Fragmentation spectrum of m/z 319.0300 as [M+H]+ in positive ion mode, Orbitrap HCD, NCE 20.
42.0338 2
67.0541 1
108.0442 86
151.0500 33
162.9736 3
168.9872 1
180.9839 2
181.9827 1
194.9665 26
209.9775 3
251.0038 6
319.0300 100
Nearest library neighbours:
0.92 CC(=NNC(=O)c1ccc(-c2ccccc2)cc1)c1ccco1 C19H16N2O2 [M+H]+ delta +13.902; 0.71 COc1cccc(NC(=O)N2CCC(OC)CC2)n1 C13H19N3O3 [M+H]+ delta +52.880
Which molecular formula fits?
C15H11ClN2O2S
What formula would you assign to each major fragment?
251.0038 C11H8ClN2OS+, 194.9665 C9H4ClOS+, 151.0500 C7H7N2O2+, 108.0442 C6H6NO+
Structure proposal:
CC(=NNC(=O)c1sc2ccccc2c1Cl)c1ccco1
